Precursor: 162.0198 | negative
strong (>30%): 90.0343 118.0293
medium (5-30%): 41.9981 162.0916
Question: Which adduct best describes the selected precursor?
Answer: [M-H]-
Question: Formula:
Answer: C8H5NO3
Question: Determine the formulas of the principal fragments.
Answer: 118.0293 C7H4NO-, 90.0343 C6H4N-
Question: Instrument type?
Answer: Orbitrap ID-X
Question: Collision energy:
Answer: NCE 20%
